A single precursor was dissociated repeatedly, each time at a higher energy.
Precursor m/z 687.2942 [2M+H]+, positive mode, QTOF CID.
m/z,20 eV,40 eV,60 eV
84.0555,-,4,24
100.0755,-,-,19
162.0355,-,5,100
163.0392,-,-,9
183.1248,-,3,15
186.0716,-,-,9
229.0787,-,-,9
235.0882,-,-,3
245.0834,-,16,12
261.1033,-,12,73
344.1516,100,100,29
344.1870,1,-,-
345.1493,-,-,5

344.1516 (C17H19FN5O2+) dominates at low energy and 162.0355 (C9H5FNO+) at high energy.
Formula: C17H18FN5O2
What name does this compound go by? 4-fluoro-2-[(2S,4R)-4-methoxy-2-(4-methyl-4H-1,2,4-triazol-3-yl)pyrrolidine-1-carbonyl]-1H-indole
Can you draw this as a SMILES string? COC1CC(c2nncn2C)N(C(=O)c2cc3c(F)cccc3[nH]2)C1
